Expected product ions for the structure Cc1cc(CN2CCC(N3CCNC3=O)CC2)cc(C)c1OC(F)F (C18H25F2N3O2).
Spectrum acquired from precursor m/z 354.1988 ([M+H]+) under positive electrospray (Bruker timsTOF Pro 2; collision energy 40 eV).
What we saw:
82.065 Th / 4
135.081 Th / 89
185.078 Th / 100
268.151 Th / 2
354.199 Th / 3
